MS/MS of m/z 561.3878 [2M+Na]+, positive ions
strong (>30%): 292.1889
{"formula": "C15H27NO3", "precursor_ion": "C30H54N2NaO6+", "fragments": "292.1889 C15H27NNaO3+", "instrument": "Bruker timsTOF Pro 2", "collision_energy": "40 eV", "ccs": "241.8"}
